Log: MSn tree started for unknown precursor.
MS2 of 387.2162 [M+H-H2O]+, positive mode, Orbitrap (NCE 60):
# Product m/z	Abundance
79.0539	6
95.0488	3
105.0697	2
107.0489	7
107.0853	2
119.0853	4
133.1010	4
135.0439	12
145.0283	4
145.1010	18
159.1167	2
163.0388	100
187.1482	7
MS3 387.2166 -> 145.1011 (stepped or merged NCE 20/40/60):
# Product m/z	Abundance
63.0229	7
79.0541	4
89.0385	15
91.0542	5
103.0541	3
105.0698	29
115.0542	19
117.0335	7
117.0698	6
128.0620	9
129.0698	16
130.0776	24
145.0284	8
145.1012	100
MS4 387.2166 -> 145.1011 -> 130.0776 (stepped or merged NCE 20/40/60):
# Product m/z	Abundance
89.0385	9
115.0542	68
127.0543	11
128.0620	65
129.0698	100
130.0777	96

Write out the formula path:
C23H31O5+ -(C12H18O5)-> C11H13+ -(CH3)-> C10H10+
FORMULA	C23H32O6
CLASS	Benzofurans
NAME	Mer NF5003B
SMILES	CC1CCC2C(C)(C)C(O)C(O)CC2(C)C12Cc1c(O)cc(CO)c(C=O)c1O2
